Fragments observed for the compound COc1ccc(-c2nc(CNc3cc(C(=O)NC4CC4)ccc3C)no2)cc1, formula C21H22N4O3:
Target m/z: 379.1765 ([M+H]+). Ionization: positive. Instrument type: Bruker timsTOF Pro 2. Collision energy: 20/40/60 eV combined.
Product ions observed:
intermediate (5–30 %): 119.0733 [C8H9N+] 118.0657 [C8H8N+] 146.0607 [C9H8NO+] 77.0396 [C6H5+] 175.1238 [C11H15N2+]
dominant (> 30 %): 322.1193 [C18H16N3O3+] 135.0447 203.1186 [C12H15N2O+]
CCS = 194.0
